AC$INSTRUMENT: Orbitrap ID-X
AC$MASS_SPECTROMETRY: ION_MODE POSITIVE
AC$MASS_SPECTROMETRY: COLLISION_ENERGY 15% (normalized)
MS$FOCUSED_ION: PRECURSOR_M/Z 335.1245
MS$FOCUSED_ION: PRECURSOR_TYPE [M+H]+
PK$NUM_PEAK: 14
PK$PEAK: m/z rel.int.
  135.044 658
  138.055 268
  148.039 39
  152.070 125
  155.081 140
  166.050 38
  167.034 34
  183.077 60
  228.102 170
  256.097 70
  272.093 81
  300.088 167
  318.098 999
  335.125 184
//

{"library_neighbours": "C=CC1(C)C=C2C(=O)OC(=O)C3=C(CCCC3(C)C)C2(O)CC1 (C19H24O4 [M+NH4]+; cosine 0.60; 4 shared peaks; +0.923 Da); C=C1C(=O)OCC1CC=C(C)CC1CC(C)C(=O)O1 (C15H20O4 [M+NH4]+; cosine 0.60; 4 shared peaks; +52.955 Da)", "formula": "C16H18N2O6", "precursor_ion": "C16H19N2O6+", "neutral_losses": "H3N (ammonia) to 318.098", "smiles": "c1c(OC)cccc1C(=O)NC1CC(N)(C(=O)O)C2C(C(=O)O)C12"}
